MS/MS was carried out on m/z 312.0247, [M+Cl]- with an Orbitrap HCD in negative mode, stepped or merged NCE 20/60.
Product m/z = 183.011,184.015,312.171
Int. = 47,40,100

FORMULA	C9H15N3O3S2
RDBE	4
SMILES	NS(=O)(=O)c1cnc(NC2CCCC(O)C2)s1
